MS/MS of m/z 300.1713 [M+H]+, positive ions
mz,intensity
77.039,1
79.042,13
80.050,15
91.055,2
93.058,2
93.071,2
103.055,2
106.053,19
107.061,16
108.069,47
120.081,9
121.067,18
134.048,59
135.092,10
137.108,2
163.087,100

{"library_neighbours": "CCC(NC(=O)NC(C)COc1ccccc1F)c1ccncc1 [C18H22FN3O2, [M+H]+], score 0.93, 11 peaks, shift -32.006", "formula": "C17H21N3O2", "precursor_ion": "C17H22N3O2+", "fragments": "163.087 C9H11N2O+, 134.048 C7H6N2O+, 121.067 C8H9O+, 108.069 C6H8N2+, 107.061 C6H7N2+, 106.053 C6H6N2+, 80.050 C5H6N+, 79.042 C5H5N+", "groups": "phenol; urea; benzene ring; pyridine", "smiles": "C(C)C(NC(=O)NCCc1ccc(O)cc1)c1ccncc1", "instrument": "Bruker timsTOF Pro 2", "collision_energy": "40 eV", "ccs": "167.2"}
